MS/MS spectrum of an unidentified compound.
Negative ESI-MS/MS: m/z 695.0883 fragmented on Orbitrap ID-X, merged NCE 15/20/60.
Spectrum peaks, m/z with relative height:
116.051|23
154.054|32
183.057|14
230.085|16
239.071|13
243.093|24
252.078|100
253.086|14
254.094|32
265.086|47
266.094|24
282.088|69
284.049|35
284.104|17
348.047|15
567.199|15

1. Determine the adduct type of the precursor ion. [M-H]-
2. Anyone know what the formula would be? C30H28N6O6S4
3. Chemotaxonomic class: Organoheterocyclic compounds / Indoles and derivatives
4. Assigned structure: CN1C(=O)C23CC4(C56CC78SSC(CO)(C(=O)N7C5Nc5ccccc56)N(C)C8=O)c5ccccc5NC4N2C(=O)C1(CO)SS3
5. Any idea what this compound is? Chaetocin
6. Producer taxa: Chaetomium virescens, Chaetomium minutum
